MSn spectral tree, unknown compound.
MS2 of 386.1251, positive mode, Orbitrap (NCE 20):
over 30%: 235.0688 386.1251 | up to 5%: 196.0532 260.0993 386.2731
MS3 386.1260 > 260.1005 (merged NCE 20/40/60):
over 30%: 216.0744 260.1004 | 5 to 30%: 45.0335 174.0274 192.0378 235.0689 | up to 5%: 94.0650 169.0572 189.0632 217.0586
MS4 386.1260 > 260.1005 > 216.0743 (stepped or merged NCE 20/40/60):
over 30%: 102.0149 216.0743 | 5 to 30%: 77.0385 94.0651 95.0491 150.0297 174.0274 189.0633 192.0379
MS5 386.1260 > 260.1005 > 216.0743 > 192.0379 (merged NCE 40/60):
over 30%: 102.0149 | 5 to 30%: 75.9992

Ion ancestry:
C16H19F3N5OS+ -(C5H6N2S)-> C11H13F3N3O+ -(C2H4O)-> C9H9F3N3+ -(FH5)-> C9H4F2N3+
adduct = [M+H]+
formula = C16H18F3N5OS
smiles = O=C(c1nc(C(F)(F)F)n2c1CCCC2)N1CCN(c2nccs2)CC1
